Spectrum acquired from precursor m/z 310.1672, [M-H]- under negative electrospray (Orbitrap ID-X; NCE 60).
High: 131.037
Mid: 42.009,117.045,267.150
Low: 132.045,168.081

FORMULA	C17H21N5O
SMILES	O=C(Nc1ccccc1-c1nn[nH]n1)C1CCC(C2CC2)CC1
